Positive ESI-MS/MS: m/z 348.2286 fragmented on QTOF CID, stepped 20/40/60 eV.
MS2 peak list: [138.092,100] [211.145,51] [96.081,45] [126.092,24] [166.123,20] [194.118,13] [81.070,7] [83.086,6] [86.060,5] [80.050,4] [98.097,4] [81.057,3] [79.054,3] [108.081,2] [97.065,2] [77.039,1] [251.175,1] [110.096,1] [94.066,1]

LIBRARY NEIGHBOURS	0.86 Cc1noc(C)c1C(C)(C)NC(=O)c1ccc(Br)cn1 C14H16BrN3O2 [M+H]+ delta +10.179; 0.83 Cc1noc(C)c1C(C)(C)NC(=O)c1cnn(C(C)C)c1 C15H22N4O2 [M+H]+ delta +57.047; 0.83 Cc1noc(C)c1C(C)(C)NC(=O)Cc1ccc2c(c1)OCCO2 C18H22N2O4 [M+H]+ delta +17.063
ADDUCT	[M+H]+
CANDIDATE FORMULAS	C19H29N3O3 (+1.2 ppm), C13H30N7O2P (+4.2 ppm), C14H29F4N3O2 (+5.0 ppm), C16H30F5NO (-9.9 ppm); 19 CHNOPSFCl formulas within 10 ppm
FORMULA	C19H29N3O3
FRAGMENTS	211.145 C11H19N2O2+; 194.118 C11H16NO2+; 166.123 C10H16NO+; 138.092 C8H12NO+; 126.092 C7H12NO+; 96.081 C6H10N+; 83.086 C6H11+; 81.070 C6H9+
SMILES	Cc1noc(C)c1C(C)(C)NC(=O)C1CCC(NC(=O)C2CC2)CC1
NAME	4-cyclopropaneamido-N-[2-(3,5-dimethyl-1,2-oxazol-4-yl)propan-2-yl]cyclohexane-1-carboxamide
